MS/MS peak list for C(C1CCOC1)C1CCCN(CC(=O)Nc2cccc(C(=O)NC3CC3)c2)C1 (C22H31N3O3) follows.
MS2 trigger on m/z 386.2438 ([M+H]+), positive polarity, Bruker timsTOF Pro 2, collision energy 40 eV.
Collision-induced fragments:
110.097 [66] <C7H12N+>
154.123 [23] <C9H16NO+>
180.139 [93] <C11H18NO+>
182.154 [999] <C11H20NO+>
329.185 [65] <C19H25N2O3+>
386.244 [25] <C22H32N3O3+>
Ion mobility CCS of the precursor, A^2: 201.2
